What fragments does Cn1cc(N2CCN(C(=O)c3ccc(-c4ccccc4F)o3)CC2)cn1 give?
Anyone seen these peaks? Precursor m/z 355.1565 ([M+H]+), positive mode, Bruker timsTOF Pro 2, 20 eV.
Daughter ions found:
133.0457	2
165.1143	6
189.0354	88
193.1093	12
232.0777	21
258.0933	3
312.1151	17
355.1574	100
Collision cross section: 188.7
